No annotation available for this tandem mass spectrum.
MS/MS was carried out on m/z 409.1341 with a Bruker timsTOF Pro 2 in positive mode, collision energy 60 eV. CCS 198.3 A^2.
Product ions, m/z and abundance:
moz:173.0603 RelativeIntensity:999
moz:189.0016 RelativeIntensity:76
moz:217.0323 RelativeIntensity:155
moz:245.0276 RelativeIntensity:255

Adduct [M+H]+ -> M = 409.1341 - 1.0073 = 408.1268 Da
Mass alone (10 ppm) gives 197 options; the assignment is C21H20N4O3S, error +3.0 ppm, RDBE 14.
Candidate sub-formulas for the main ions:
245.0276 C13H9O3S+, loss of C8H12N4
217.0323 C12H9O2S+, loss of C9H12N4O
189.0016 C10H5O2S+, loss of C11H16N4O
It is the C21H20N4O3S compound drawn as O=C(c1ccc(-c2ccc3c(c2)OCCO3)s1)N1CCN(c2ncccn2)CC1.
